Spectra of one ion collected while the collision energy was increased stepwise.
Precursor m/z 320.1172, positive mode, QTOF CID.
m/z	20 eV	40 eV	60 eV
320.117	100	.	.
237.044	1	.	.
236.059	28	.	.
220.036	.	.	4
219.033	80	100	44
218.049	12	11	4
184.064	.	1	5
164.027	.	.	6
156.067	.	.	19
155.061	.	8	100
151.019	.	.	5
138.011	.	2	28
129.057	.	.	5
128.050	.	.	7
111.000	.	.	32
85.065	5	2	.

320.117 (C16H19ClN3O2+) is most intense at low collision energy but is overtaken by 155.061 (C10H7N2+) at high collision energy.
Precursor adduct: [M+H]+
Which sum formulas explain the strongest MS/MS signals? 236.059 C11H11ClN3O+; 219.033 C11H8ClN2O+; 218.049 C11H9ClN3+; 155.061 C10H7N2+; 111.000 C6H4Cl+
Give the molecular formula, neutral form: C16H18ClN3O2
Structure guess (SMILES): Cc1cn(-c2ccccc2Cl)nc1C(=O)NC1(C)CCOC1
